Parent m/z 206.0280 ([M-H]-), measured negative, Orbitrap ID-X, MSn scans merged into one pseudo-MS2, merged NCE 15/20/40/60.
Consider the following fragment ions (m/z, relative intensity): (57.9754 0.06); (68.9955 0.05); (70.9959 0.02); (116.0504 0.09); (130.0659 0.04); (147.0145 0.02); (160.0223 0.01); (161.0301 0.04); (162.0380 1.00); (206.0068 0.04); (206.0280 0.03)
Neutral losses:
CO2 (carbon dioxide) to 162.0380
Formula:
C10H9NO2S
Q: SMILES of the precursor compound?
Cc1ccc2c(C)c(C(=O)O)sc2n1
